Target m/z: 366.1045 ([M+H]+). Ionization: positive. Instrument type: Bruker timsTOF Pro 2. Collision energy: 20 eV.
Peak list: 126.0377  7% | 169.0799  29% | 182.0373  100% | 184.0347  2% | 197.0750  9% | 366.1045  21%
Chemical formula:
C17H20ClN3O2S
Formula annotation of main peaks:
197.0750 C9H13N2OS+; 182.0373 C9H9ClNO+; 169.0799 C8H13N2S+
Any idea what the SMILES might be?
O1CCN(CC(=O)N(C)Cc2ncc(CC)s2)c2cc(Cl)ccc21
